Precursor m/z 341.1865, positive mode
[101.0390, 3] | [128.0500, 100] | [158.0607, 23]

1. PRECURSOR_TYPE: [M+H]+
2. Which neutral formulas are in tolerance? C13H24N8OS (-0.5 ppm), C20H24N2O3 (+1.6 ppm), C17H25FN2O4 (-1.8 ppm), C17H28ClF3O (+3.4 ppm), C15H22F2N6O (-9.1 ppm); 42 CHNOPSFCl formulas within 10 ppm
3. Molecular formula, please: C20H24N2O3
4. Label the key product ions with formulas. 158.0607 C10H8NO+; 128.0500 C9H6N+
5. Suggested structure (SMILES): c1ccc2c(=O)n(CC(=O)N3CCC4(CC(OCC)C4)C3)ccc2c1
6. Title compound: 2-(2-{2-ethoxy-6-azaspiro[3.4]octan-6-yl}-2-oxoethyl)-1,2-dihydroisoquinolin-1-one
7. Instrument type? Bruker timsTOF Pro 2
8. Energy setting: 60 eV
9. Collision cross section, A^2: 184.8
